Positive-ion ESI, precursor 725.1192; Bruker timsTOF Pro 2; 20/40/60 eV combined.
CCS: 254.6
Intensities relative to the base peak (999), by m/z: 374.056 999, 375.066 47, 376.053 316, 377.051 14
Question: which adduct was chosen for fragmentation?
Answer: [2M+Na]+
Question: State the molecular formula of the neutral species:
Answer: C20H14ClNO3
